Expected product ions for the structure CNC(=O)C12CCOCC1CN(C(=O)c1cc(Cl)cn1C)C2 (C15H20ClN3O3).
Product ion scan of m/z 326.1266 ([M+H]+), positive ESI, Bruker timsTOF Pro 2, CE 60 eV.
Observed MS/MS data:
[142.0064, 100] | [114.0114, 48]
[78.0341, 38] | [86.9999, 38]
[126.0921, 11] | [79.0420, 10]
[72.9844, 8] | [97.0656, 8]
[100.9798, 7]
